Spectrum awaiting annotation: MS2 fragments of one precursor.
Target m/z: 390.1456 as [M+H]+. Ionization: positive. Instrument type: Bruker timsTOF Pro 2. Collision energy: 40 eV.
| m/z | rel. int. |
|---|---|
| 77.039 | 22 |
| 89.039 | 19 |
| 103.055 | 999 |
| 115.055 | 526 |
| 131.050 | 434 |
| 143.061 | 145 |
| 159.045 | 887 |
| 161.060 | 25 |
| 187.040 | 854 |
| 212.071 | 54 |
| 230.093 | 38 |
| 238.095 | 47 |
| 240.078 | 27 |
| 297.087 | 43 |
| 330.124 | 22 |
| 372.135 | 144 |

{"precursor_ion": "C22H20N3O4+", "formula": "C22H19N3O4", "rdbe": "15", "smiles": "Cc1ccc2c(=O)cc(C(=O)Nc3c(C)n(C)n(-c4ccccc4)c3=O)oc2c1"}
